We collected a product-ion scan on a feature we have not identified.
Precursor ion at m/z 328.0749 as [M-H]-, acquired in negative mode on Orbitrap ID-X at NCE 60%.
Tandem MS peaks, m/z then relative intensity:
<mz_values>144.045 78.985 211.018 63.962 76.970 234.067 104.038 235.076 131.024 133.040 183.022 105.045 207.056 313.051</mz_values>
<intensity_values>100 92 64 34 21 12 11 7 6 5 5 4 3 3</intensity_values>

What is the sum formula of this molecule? C16H15N3O3S. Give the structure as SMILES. Cc1nn(-c2ccc(NS(C)(=O)=O)cc2)c(=O)c2ccccc12.
